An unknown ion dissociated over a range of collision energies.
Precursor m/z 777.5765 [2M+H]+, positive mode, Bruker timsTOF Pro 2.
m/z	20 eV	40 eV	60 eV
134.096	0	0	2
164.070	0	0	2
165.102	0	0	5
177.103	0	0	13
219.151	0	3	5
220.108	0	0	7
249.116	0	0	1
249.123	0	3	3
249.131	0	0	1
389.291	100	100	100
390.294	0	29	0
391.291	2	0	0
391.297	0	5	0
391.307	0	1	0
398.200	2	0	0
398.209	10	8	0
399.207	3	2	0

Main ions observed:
389.291 C22H37N4O2+; 177.103 C10H13N2O+
Formula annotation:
C22H36N4O2
What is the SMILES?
CC1CCC(C(C)C)C(CNC(=O)NCc2ccc(N3CCOCC3)nc2)C1
